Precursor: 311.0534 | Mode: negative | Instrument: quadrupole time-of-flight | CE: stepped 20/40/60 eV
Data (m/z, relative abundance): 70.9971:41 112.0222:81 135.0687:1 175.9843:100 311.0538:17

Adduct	[M-H]-
Precursor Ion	C13H15N2O3S2-
Formula	C13H16N2O3S2
Groups	phenol; aniline nitrogen; sulfonamide; benzene ring; thiazole
Smiles	CCc1ccc(O)c(NS(=O)(=O)c2sc(C)nc2C)c1
Name	N-(5-ethyl-2-hydroxyphenyl)-2,4-dimethyl-1,3-thiazole-5-sulfonamide
